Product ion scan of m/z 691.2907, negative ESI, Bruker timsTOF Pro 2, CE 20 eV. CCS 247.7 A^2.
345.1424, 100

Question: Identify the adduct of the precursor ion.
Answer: [2M-H]-
Question: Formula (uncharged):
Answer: C19H20F2N2O2
Question: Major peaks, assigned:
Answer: 345.1424 C19H19F2N2O2-
